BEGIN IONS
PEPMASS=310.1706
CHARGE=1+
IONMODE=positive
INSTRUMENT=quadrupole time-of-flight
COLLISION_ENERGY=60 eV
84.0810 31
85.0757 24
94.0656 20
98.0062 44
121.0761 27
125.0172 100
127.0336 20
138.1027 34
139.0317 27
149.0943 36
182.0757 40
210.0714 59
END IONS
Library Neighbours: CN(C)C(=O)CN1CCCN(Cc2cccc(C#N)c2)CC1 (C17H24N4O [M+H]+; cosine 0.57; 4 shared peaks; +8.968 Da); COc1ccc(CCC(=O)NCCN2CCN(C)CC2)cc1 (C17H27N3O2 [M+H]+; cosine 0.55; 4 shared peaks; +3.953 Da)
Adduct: [M+H]+
Candidate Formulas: C11H21F6N3 (-2.1 ppm), C14H23N5OS (+3.2 ppm), C13H22F3N3O2 (-10.0 ppm); 21 CHNOPSFCl formulas within 10 ppm
Formula: C14H23N5OS
Smiles: CN1CCN(c2ncc(C(=O)NC3CCCNC3)s2)CC1
